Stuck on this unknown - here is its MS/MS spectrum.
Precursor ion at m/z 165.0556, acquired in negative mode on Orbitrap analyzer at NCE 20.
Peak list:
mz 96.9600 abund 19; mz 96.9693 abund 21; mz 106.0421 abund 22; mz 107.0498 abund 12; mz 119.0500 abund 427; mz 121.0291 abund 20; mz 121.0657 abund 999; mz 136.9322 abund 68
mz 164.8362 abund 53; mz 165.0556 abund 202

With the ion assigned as [M-H]-, the free molecule has mass 165.0556 + 1.0073 = 166.0629.
Entry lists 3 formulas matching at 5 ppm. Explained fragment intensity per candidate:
C7H12F2S +0.6 ppm, 0%
C9H10O3 -0.7 ppm, 93%
C4H11ClN4O +4.4 ppm, 0%
m/z 121.0657 is explained by C9H10O3 as C8H9O-; no subformula of C7H12F2S matches it.
In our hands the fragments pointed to C9H10O3: -0.7 ppm, RDBE 5.
Assigned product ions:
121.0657 C8H9O-, loss of carbon dioxide (CO2)
119.0500 C8H7O-, loss of formic acid (or H2O + CO) (CH2O2)
Name: 3-(3-hydroxyphenyl)propanoic acid; Formula: C9H10O3; SMILES: O=C(O)CCc1cccc(O)c1
